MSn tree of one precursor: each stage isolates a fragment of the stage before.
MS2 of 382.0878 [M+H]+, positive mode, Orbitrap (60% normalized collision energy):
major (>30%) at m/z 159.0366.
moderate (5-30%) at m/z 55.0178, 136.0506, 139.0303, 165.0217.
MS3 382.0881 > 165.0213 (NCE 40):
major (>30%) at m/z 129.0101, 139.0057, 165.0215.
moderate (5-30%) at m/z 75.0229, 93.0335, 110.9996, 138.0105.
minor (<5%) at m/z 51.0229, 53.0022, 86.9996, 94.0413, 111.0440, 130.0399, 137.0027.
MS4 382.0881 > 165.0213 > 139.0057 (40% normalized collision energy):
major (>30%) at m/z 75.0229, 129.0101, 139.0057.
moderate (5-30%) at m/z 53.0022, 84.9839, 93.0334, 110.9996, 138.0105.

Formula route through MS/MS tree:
C16H15ClF2N5O2+ -(C8H9F2N3O2)-> C8H6ClN2+ -(C2H2)-> C6H4ClN2+
FORMULA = C16H14ClF2N5O2
SMILES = Cn1cc(C(=O)NCCc2nc(-c3ccc(Cl)cc3)no2)c(C(F)F)n1
